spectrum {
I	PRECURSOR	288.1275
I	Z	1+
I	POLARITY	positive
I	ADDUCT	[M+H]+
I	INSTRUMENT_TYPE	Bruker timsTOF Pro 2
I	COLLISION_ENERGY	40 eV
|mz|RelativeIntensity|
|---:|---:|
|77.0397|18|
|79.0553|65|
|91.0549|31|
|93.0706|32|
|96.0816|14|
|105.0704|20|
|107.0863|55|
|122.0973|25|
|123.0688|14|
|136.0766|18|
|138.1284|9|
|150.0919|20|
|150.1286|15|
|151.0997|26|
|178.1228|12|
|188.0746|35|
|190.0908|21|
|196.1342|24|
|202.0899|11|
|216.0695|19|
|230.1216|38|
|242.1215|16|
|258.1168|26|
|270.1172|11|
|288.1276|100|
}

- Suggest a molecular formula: C13H21NO4S
- What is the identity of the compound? 7-(3-methyloxetane-3-carbonyl)-2lambda6-thia-7-azaspiro[4.5]decane-2,2-dione
- Structure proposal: CC1(C(=O)N2CCCC3(CCS(=O)(=O)C3)C2)COC1
